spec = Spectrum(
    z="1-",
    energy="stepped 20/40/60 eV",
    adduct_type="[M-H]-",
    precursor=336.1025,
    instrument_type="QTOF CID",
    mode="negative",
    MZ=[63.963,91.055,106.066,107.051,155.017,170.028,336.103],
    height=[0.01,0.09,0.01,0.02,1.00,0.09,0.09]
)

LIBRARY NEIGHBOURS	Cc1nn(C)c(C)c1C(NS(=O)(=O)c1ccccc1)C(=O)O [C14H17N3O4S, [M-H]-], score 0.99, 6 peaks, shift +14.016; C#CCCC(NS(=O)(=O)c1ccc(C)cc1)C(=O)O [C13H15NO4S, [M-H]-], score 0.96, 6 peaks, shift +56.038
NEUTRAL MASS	337.1096
CANDIDATE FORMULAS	C15H19N3O4S (+0.4 ppm), C23H15NO2 (-1.5 ppm), C18H18F3NS (-4.2 ppm); 67 CHNOPSFCl formulas within 10 ppm
FORMULA	C15H19N3O4S
PRECURSOR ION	C15H18N3O4S-
FRAGMENTS	170.028 C7H8NO2S-; 155.017 C7H7O2S-; 91.055 C7H7-
GROUPS	carboxylic acid, sulfonamide, benzene ring, pyrazole
SMILES	c1(C)ccc(S(=O)(=O)NC(C(=O)O)c2c(C)nn(C)c2C)cc1
